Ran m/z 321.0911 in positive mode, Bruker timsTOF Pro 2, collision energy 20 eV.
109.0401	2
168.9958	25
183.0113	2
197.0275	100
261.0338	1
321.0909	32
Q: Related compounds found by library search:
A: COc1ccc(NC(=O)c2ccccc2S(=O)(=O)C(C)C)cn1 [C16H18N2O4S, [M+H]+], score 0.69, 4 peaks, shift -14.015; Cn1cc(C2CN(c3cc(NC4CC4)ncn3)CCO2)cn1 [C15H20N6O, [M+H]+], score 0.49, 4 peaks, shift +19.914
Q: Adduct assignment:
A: [M+H]+
Q: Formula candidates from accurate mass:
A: C14H14FN4O2P (-0.1 ppm), C15H16N2O4S (+2.3 ppm), C18H15F3S (-2.6 ppm), C11H16N2O9 (-5.5 ppm); 81 CHNOPSFCl formulas within 10 ppm
Q: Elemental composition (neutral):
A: C15H16N2O4S
Q: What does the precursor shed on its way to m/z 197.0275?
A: C6H8N2O
Q: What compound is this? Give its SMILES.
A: CCS(=O)(=O)c1ccccc1C(=O)Nc1cccnc1OC
